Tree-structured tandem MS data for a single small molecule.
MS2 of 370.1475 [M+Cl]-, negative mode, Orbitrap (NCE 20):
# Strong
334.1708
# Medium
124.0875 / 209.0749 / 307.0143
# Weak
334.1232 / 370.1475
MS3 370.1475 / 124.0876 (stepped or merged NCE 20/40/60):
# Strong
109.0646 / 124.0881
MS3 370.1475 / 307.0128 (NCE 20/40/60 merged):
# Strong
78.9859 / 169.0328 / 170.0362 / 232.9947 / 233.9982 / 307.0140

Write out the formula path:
C16H25ClN5OS-, minus C10H15ClN2OS gives C6H10N3-
Question: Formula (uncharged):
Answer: C16H25N5OS
Question: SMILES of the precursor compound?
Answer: C(C)(C)(C)c1csc(C(C)NC(=O)Nc2cc(CC)nn2C)n1
Question: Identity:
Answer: 1-[1-(4-tert-butyl-1,3-thiazol-2-yl)ethyl]-3-(3-ethyl-1-methyl-1H-pyrazol-5-yl)urea
